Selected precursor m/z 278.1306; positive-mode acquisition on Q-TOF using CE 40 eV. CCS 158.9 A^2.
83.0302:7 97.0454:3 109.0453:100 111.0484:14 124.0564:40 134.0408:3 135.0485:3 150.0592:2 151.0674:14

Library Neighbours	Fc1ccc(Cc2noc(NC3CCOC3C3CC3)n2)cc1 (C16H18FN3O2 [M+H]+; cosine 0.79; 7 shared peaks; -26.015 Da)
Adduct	[M+H]+
Formula	C14H16FN3O2
Fragments	151.0674 C8H8FN2+, 109.0453 C7H6F+
Groups	benzene ring, aryl fluoride
Smiles	Fc1ccc(Cc2noc(NCC3CCCO3)n2)cc1
